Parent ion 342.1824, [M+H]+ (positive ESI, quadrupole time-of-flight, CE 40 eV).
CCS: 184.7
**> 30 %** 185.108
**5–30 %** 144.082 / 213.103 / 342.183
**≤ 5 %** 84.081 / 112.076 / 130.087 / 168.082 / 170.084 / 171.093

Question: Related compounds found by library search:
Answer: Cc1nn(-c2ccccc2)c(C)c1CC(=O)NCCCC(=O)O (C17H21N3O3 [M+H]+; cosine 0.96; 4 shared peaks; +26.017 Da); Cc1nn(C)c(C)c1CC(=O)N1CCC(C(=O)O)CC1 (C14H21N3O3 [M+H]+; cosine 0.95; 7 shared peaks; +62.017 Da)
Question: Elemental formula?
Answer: C19H23N3O3
Question: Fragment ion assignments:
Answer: 213.103 C13H13N2O+, 185.108 C12H13N2+
Question: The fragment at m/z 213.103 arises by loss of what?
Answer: C6H11NO2
Question: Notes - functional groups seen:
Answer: carboxylic acid; amide; benzene ring; pyrrolidine; pyrazole
Question: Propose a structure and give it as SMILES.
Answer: Cc1nn(-c2ccccc2)c(C)c1CC(=O)N1CCC(C)(C(=O)O)C1
Question: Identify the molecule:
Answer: 1-[2-(3,5-dimethyl-1-phenyl-1H-pyrazol-4-yl)acetyl]-3-methylpyrrolidine-3-carboxylic acid
